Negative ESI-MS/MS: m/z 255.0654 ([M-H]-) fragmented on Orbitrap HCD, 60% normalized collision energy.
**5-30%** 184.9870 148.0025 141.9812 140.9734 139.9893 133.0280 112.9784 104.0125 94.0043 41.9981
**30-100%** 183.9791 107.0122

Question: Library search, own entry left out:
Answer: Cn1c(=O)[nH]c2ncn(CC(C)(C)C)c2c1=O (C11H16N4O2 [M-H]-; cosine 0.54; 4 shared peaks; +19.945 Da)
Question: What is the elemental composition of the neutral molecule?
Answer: C10H13ClN4O2
Question: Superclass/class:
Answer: Imidazopyrimidines / Purines and purine derivatives
Question: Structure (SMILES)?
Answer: CCCCCn1c(=O)[nH]c(=O)c2[nH]c(Cl)nc21
